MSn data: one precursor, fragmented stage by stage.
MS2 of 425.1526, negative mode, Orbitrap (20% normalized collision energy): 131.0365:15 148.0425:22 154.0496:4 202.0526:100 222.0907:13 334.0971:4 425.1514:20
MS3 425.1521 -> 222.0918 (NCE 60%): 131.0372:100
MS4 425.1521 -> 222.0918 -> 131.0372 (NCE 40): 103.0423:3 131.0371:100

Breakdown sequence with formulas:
C23H25N2O4S- -(C8H13NO3S)-> C15H12NO- -(C7H7)-> C8H5NO-
Adduct	[M-H]-
Formula	C23H26N2O4S
Smiles	CSCCC(NC(=O)CCn1ccc2ccc(OCc3ccccc3)cc21)C(=O)O
